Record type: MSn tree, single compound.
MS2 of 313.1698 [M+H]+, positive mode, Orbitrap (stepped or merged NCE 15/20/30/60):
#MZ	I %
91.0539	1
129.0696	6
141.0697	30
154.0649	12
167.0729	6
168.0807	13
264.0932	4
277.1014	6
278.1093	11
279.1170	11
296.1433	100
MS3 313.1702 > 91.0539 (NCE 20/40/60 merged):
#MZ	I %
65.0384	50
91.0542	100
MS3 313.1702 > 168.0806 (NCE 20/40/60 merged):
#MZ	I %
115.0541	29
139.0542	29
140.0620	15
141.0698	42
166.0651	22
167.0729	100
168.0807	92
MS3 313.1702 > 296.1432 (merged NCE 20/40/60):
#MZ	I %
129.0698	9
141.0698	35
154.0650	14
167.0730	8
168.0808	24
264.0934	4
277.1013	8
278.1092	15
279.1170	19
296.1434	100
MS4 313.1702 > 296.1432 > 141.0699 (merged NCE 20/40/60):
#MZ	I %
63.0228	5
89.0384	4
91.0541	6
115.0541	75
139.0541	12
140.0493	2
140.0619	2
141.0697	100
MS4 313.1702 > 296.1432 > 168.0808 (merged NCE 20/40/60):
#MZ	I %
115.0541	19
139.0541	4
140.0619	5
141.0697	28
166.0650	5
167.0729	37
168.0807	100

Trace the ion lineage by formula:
C22H21N2+ -(C10H11N)-> C12H10N+
C22H21N2+ -(H3N)-> C22H18N+ -(C11H9N)-> C11H9+
C22H21N2+ -(H3N)-> C22H18N+ -(C10H8)-> C12H10N+
Neutral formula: C22H20N2. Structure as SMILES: NC(c1ccc2ccccc2c1)C(N)c1ccc2ccccc2c1.
